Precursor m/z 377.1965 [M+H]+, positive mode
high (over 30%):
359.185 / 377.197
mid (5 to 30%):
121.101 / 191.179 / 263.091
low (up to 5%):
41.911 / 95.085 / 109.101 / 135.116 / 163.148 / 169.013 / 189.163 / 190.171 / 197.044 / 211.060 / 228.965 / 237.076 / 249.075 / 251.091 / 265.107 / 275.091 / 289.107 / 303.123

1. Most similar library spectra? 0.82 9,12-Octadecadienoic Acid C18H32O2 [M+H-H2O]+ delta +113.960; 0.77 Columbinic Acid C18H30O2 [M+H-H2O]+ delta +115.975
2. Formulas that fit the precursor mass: C16H31F3O4S (-0.8 ppm), C13H30ClFN4O5 (+0.9 ppm), C21H28O6 (+1.7 ppm), C15H29F4N2O2P (-2.8 ppm), C20H23F3N4 (+4.6 ppm); 34 CHNOPSFCl formulas within 5 ppm
3. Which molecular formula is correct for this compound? C21H28O6
4. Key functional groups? carboxylic acid; alcohol
5. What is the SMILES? C12CCC3(C)Oc4oc(C(=O)O)cc(=O)c4CC3C1(C)CCC(O)C2(C)C
6. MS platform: Orbitrap ID-X
7. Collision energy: NCE 15
